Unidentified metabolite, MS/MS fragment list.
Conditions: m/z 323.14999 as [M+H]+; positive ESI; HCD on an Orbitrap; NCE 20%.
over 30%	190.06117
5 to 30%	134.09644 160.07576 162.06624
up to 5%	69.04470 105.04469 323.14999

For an [M+H]+ ion, the uncharged species has mass 323.14999 - 1.0073 = 322.1427 Da.
formula_candidates=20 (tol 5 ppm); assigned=C18H18N4O2; error=-0.8 ppm; rdbe=12
Identify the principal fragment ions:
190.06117 C9H8N3O2+, loss of C9H11N
162.06624 C8H8N3O+, loss of C10H11NO
160.07576 C10H10NO+, loss of C8H9N3O
134.09644 C9H12N+, loss of C9H7N3O2
69.04470 C3H5N2+, loss of C15H14N2O2
Observed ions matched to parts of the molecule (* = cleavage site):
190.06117 *C(=O)c1cccn1Cc1noc(C)n1
162.06624 *c1cccn1Cc1noc(C)n1
160.07576 *C(=O)N1c2ccccc2CC1C
134.09644 *N1c2ccccc2CC1C
The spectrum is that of 2-METHYL-1-{1-[(5-METHYL-1,2,4-OXADIAZOL-3-YL)METHYL]-1H-PYRROLE-2-CARBONYL}-2,3-DIHYDRO-1H-INDOLE, C18H18N4O2, SMILES Cc1nc(Cn2cccc2C(=O)N2c3ccccc3CC2C)no1.
